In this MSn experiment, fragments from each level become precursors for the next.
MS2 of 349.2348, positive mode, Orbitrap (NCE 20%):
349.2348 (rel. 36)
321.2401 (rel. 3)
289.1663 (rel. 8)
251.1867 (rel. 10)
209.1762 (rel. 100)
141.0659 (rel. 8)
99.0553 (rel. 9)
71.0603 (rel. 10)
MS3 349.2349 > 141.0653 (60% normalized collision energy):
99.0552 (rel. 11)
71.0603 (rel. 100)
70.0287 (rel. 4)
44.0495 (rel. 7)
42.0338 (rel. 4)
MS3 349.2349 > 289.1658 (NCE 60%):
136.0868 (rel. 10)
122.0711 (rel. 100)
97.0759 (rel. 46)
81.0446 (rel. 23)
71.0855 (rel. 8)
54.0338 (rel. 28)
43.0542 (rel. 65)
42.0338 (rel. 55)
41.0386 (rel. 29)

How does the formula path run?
C17H29N6O2+ -(C11H20N4)-> C6H9N2O2+
C17H29N6O2+ -(C2H8N2)-> C15H21N4O2+
1. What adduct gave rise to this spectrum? [M+H]+
2. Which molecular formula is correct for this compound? C17H28N6O2
3. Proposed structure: CCCCCn1nc(C)c(C=NNC(=O)CC2NCCNC2=O)c1C
